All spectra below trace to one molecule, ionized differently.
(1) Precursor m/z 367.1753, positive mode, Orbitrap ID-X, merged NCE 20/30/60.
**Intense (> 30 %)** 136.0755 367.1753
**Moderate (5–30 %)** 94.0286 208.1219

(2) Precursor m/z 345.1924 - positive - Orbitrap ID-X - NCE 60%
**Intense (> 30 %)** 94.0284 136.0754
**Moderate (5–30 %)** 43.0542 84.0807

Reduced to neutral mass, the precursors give 344.1861 from 367.1753 as [M+Na]+; 344.1851 from 345.1924 as [M+H]+.
- What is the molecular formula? C18H24N4O3
- Determine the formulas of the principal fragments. from the [M+H]+ precursor, 136.0754 C8H10NO+, 94.0284 C5H4NO+, 43.0542 C3H7+
- Enter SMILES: CCCn1cccc1C(=O)N1CCC2CCC21c1nnc(COC)o1
